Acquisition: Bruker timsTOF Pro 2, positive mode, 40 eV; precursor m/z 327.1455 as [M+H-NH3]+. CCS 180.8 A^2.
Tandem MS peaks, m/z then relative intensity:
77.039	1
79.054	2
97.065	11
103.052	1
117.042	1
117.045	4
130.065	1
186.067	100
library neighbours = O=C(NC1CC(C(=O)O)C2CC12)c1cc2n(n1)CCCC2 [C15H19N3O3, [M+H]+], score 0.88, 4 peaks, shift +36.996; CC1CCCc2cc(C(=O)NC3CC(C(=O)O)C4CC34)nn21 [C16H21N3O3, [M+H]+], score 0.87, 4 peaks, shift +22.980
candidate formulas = C17H21N5O3 (+1.0 ppm), C10H27ClN7O2P (-1.4 ppm), C12H30ClN5S2 (+4.8 ppm); 42 CHNOPSFCl formulas within 10 ppm
formula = C17H21N5O3
fragments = 186.067 C10H8N3O+; 97.065 C6H9O+
smiles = Cc1nn(-c2ccccc2)nc1C(=O)NCC1(C(N)=O)CCOCC1
